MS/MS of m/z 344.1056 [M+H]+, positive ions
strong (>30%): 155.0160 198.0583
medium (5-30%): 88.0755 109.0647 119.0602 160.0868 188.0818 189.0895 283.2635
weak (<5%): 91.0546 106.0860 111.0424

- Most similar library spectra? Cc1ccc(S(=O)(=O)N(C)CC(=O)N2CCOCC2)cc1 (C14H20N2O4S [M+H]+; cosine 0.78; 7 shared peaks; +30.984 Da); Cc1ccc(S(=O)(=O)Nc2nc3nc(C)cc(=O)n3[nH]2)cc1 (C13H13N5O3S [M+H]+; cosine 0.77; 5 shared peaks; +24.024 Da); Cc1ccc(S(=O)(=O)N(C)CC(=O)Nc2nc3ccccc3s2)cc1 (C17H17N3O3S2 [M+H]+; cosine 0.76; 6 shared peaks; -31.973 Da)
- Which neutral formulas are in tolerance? C9H18F5N3O3S (-1.7 ppm), C17H17N3O3S (-2.2 ppm), C17H14F5NO (-3.6 ppm); 44 CHNOPSFCl formulas within 5 ppm
- Neutral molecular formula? C17H17N3O3S
- Main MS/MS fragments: 198.0583 C9H12NO2S+, 189.0895 C10H11N3O+, 155.0160 C7H7O2S+
- What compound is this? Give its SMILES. Cc1ccc(S(=O)(=O)N(C)Cc2nc(-c3ccccc3)no2)cc1
- MS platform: Orbitrap ID-X
- Energy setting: NCE 30
